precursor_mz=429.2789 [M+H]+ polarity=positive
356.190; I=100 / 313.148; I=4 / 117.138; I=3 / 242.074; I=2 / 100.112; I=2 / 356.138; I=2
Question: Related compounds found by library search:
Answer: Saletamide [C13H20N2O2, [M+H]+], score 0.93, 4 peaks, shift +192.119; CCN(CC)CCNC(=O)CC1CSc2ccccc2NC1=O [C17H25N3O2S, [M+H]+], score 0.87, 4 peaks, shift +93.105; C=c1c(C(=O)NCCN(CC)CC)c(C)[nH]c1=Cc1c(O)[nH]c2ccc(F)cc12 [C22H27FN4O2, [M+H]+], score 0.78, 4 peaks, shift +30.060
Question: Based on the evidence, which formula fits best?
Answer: C23H36N6S
Question: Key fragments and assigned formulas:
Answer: 356.190 C19H26N5S+, 313.148 C17H21N4S+
Question: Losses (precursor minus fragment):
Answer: C4H11N (diethylamine) to 356.190
Question: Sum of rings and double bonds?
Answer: 9
Question: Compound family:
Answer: Organoheterocyclic compounds > Diazinanes > Piperazines
Question: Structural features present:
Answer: tertiary amine, aniline nitrogen, benzene ring, pyridine, piperazine
Question: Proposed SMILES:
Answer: CCN(CC)CCNC(=S)Nc1ccc2nc(N3CCN(CC)CC3)cc(C)c2c1
Question: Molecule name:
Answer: D-I03
Question: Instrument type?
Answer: Orbitrap ID-X
Question: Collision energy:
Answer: 30% (normalized)
